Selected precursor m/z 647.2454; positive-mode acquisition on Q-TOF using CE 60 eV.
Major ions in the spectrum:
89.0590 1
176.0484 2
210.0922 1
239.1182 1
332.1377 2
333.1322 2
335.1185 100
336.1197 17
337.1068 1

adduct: [2M+Na]+
neutral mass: 312.1274
formula: C18H17FN2O2
precursor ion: C36H34F2N4NaO4+
groups: amide; benzene ring; aryl fluoride
smiles: NC(=O)C1Cc2ccccc2CN1C(=O)Cc1cccc(F)c1
